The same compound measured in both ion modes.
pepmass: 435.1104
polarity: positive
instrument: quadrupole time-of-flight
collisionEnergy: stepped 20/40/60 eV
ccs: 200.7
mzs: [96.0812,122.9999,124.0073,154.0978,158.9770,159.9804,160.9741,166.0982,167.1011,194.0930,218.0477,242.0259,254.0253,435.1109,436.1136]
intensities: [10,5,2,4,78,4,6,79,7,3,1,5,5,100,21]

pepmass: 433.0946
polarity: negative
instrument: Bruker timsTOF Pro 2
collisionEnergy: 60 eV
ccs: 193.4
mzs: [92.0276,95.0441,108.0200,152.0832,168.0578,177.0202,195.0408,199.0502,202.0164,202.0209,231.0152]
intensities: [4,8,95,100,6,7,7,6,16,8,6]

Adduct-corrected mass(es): 434.1031 from 435.1104 as [M+H]+, 434.1019 from 433.0946 as [M-H]-.
- Identify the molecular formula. C19H20Cl2N6O2
- Assigned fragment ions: from the [M+H]+ precursor, 254.0253 C11H10Cl2N3+, 242.0259 C10H10Cl2N3+, 166.0982 C8H12N3O+, 158.9770 C7H5Cl2+, 122.9999 C7H4Cl+
- What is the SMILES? O=C(Cn1nc2n(c1=O)CCCCC2)Nc1ccnn1Cc1cccc(Cl)c1Cl
